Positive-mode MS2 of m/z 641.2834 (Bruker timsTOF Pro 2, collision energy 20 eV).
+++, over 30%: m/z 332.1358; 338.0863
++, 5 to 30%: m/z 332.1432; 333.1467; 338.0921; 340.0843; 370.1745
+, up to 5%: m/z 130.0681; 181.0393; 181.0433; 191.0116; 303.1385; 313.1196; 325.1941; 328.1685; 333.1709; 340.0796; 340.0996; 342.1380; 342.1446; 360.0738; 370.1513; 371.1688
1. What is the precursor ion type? [2M+Na]+
2. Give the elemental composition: C18H19N3O2
3. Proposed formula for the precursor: C36H38N6NaO4+
4. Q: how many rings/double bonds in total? 11
5. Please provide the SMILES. Cc1ccc(-c2cnc(Cn3ncc4c3CC(O)CC4)o2)cc1
6. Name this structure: 1-{[5-(4-methylphenyl)-1,3-oxazol-2-yl]methyl}-4,5,6,7-tetrahydro-1H-indazol-6-ol
